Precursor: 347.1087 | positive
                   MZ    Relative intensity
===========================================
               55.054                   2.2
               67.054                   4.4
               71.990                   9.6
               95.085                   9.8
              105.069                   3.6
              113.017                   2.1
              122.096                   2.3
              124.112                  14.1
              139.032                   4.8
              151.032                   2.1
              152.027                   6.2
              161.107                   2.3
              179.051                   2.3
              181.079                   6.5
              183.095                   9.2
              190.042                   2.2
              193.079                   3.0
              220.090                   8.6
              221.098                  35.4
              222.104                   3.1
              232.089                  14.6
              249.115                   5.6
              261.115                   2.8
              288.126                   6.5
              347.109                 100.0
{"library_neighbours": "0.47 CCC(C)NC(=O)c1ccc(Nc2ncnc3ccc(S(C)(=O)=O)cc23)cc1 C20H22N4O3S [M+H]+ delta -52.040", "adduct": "[M+H]+", "candidate_formulas": "C17H19ClN4S (-1.4 ppm), C19H20Cl2N2 (+3.1 ppm), C13H25F2O2PS2 (+3.6 ppm); 46 CHNOPSFCl formulas within 5 ppm", "formula": "C17H19ClN4S", "fragments": "232.089 C14H15ClN+; 221.098 C11H15N3S+; 124.112 C8H14N+; 95.085 C7H11+; 71.990 C2H2NS+", "smiles": "CC1CCC2(CC1)C(Nc1cccc(Cl)c1)=NC(=S)N2CC#N", "instrument": "Orbitrap ID-X, MSn scans merged into one pseudo-MS2", "collision_energy": "stepped or merged NCE 20/40/45/60"}
